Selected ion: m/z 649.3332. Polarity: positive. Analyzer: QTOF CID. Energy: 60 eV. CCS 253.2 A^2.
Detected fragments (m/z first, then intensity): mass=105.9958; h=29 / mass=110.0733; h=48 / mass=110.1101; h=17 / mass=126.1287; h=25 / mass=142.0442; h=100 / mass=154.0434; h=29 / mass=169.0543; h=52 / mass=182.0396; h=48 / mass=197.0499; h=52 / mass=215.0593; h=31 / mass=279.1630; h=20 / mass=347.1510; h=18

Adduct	[2M+H]+
Formula	C15H24N4O2S
Smiles	CC1CCCC(NC(=O)C[S+]([O-])c2n[nH]c(C3CC3)n2)C1C
